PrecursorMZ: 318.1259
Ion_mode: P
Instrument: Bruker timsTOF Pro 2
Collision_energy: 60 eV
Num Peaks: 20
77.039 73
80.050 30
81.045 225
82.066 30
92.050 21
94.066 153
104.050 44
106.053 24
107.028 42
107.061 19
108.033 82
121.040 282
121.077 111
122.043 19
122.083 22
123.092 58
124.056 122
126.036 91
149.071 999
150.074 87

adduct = [M+H]+
formula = C16H16FN3O3
groups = carboxylic acid; amide; benzene ring; pyrazole; aryl fluoride
smiles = O=C(O)Cc1ccc(NC(=O)c2cnn3c2CCCC3)cc1F
